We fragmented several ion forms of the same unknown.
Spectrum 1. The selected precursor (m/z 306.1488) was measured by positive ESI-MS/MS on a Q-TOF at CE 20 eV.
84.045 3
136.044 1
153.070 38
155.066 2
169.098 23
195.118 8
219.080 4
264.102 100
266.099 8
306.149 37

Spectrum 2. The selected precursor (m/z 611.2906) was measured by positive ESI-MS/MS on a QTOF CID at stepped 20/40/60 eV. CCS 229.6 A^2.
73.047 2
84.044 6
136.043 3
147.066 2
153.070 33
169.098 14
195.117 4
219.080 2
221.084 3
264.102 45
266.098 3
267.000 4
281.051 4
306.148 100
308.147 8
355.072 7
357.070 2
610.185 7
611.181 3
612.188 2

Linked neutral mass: 305.1415 from 306.1488 as [M+H]+; 305.1417 from 611.2906 as [2M+H]+
Formula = C12H23N3O4S
Fragments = from the [M+H]+ precursor, 264.102 C9H18N3O4S+; 219.080 C8H15N2O3S+; 195.118 C7H19N2O2S+; 169.098 C8H13N2O2+; 84.045 C4H6NO+
Smiles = CC(C)N(CCCNC(=O)C1CCC(=O)N1)S(C)(=O)=O
